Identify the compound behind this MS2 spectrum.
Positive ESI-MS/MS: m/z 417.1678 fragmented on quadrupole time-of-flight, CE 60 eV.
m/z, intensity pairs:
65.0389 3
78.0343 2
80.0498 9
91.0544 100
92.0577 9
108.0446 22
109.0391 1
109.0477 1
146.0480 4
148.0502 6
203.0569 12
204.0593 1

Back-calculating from [M+H]+, 417.1678 - 1.0073 yields a neutral mass of 416.1605 Da.
Even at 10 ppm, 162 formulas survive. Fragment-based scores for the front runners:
C19H21FN6O4 -0.7 ppm, 100%
C20H25N4O4P -2.0 ppm, 100%
C22H20N6O3 +2.0 ppm, 100%
Coverage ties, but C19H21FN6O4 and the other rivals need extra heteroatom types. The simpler C22H20N6O3 is right (+2.0 ppm; RDBE 16).
Working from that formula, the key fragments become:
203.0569 C9H7N4O2+, loss of C13H14N2O
108.0446 C6H6NO+, loss of C16H15N5O2
91.0544 C7H7+, loss of C15H14N6O3; benzyl/tropylium
80.0498 C5H6N+, loss of C17H15N5O3
Which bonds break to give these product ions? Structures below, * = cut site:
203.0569 *C(=O)c1cnn(-c2ccc(=O)[nH]n2)c1C
91.0544 *Cc1ccccc1
80.0498 *c1cccnc1*
Assigned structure Cc1c(C(=O)NCc2cccnc2OCc2ccccc2)cnn1-c1ccc(=O)[nH]n1; molecular formula C22H20N6O3.
